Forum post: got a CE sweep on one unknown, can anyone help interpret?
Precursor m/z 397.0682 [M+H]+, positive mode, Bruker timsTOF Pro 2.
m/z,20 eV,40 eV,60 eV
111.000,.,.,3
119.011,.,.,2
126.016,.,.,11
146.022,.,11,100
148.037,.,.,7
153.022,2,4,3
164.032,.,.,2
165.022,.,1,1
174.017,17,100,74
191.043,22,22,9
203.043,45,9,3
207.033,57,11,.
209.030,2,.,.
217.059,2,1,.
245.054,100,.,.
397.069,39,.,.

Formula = C17H12ClF3N4O2
Smiles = O=C(NCCc1nc(-c2ccc(Cl)cc2)no1)c1cncc(C(F)(F)F)c1
